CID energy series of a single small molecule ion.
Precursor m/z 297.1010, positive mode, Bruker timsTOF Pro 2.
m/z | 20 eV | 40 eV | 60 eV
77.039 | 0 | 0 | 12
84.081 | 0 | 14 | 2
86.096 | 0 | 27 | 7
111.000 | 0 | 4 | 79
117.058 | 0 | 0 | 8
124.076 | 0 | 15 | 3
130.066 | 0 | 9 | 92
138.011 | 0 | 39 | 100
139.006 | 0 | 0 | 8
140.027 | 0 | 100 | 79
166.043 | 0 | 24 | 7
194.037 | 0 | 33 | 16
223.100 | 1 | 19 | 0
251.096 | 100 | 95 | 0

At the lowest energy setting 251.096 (C13H16ClN2O+) is the base peak; at the highest, 138.011 (C7H5ClN+) is.
- Ion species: [M+H]+
- Main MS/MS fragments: 251.096 C13H16ClN2O+, 223.100 C12H16ClN2+, 194.037 C10H9ClNO+, 166.043 C9H9ClN+, 140.027 C7H7ClN+, 138.011 C7H5ClN+, 130.066 C9H8N+, 124.076 C7H10NO+
- Elemental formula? C14H17ClN2O3
- What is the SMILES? CC(C(=O)O)N(C)C1CCN(c2ccccc2Cl)C1=O
- Identity: 2-{[1-(2-chlorophenyl)-2-oxopyrrolidin-3-yl](methyl)amino}propanoic acid
